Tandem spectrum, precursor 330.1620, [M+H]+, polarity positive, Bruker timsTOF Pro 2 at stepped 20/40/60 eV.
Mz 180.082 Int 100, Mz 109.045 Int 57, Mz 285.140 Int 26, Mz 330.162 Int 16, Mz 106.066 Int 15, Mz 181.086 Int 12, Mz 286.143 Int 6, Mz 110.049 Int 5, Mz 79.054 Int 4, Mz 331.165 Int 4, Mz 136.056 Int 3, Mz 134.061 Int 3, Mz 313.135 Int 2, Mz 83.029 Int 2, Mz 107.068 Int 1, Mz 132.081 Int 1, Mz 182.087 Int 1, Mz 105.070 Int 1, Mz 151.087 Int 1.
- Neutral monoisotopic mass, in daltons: 329.1540
- Candidate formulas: C18H20FN3O2 (+2.3 ppm), C13H21ClFN7 (+4.9 ppm), C13H18F3N7 (-8.7 ppm); 43 CHNOPSFCl formulas within 10 ppm
- Which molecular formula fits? C18H20FN3O2
- Determine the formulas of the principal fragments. 285.140 C17H18FN2O+, 180.082 C10H11FNO+, 109.045 C7H6F+
- SMILES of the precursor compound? C(CNC(=O)Cc1cccc(F)c1)NC(C(N)=O)c1ccccc1
